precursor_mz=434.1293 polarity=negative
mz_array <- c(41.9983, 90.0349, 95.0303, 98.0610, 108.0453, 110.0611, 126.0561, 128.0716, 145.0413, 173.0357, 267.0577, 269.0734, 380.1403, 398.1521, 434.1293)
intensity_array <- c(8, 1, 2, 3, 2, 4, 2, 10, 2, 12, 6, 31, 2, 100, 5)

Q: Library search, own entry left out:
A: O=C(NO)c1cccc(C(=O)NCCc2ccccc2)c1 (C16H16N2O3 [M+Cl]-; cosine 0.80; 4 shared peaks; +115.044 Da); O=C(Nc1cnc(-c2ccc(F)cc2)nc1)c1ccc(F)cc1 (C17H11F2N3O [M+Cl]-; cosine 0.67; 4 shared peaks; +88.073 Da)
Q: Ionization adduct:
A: [M+Cl]-
Q: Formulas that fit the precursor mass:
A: C13H24ClF2N7O3 (+0.4 ppm), C11H26ClF4N7S (+1.0 ppm), C21H22FN3O4 (+1.2 ppm), C15H28Cl2FN5O2 (-1.3 ppm); 57 CHNOPSFCl formulas within 5 ppm
Q: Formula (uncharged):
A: C21H22FN3O4
Q: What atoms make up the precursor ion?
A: C21H22ClFN3O4-
Q: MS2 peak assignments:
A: 398.1521 C21H21FN3O4-, 269.0734 C15H10FN2O2-, 173.0357 C9H5N2O2-
Q: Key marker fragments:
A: 41.9983 = cyanate
Q: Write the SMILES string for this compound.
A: c1(F)ccc(C(=O)Nc2cccc(C(=O)NCC3(C(N)=O)CCOCC3)c2)cc1
Q: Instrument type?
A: Orbitrap ID-X, MSn scans merged into one pseudo-MS2
Q: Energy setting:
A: merged NCE 20/30/40/60
